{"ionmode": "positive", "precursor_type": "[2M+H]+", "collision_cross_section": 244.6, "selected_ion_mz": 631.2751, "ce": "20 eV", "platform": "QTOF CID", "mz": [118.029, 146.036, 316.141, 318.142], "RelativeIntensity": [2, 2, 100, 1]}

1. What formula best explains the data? C15H17N5O3
2. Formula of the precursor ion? C30H35N10O6+
3. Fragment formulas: 316.141 C15H18N5O3+
4. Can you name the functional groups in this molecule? amide, imide, benzene ring
5. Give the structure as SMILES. CCCN(C(=O)c1ccc2[nH]nnc2c1)C1CC(=O)N(C)C1=O
